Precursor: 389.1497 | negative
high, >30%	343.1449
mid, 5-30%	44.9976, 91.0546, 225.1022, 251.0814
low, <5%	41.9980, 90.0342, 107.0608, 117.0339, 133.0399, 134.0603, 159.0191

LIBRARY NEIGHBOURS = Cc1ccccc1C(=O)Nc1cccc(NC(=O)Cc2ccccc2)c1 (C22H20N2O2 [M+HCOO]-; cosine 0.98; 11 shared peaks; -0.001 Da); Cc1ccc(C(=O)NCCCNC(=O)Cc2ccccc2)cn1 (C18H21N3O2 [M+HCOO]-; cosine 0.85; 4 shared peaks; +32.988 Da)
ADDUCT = [M+HCOO]-
CANDIDATE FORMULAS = C22H20N2O2 (-2.8 ppm), C15H25N2O5P (+4.0 ppm), C13H27F2N2O2PS (+4.7 ppm); 31 CHNOPSFCl formulas within 5 ppm
FORMULA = C22H20N2O2
SMILES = Cc1ccc(NC(=O)c2cccc(NC(=O)Cc3ccccc3)c2)cc1
INSTRUMENT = Orbitrap ID-X
COLLISION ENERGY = stepped or merged NCE 15/20/60
